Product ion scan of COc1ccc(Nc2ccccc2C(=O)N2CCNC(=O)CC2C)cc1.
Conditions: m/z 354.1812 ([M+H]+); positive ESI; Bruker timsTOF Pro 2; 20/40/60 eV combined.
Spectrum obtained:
154.066:0.04 <C11H8N+>
155.072:0.02
183.069:0.65 <C12H9NO+>
211.064:0.13 <C13H9NO2+>
226.087:1.00 <C14H12NO2+>
354.181:0.05 <C20H24N3O3+>
Ion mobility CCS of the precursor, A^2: 181.9
